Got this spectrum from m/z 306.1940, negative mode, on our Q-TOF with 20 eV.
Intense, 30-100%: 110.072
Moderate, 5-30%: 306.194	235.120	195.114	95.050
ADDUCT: [M-H]-
FORMULA: C15H25N5O2
SMILES: Cc1cc(NC(=O)NC(C(=O)N2CCCC2)C(C)C)n(C)n1
